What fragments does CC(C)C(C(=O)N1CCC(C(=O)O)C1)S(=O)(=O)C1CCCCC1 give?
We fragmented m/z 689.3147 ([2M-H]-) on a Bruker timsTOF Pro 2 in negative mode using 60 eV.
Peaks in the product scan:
HIGH (>30%): 114.057 [C5H8NO2-] | MID (5-30%): 344.154 [C16H26NO5S-],203.110 [C10H19O2S-],121.033 [C4H9O2S-]
